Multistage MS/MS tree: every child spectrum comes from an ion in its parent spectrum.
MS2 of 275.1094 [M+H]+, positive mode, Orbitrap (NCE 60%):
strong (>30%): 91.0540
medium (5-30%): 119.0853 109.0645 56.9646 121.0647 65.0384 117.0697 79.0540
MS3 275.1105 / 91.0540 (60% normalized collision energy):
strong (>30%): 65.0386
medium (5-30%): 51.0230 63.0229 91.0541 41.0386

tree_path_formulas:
C16H19O2S+, minus C9H12O2S gives C7H7+
What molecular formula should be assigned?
C16H18O2S
Predicted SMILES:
Cc1ccc(S(=O)(=O)c2c(C)cc(C)cc2C)cc1
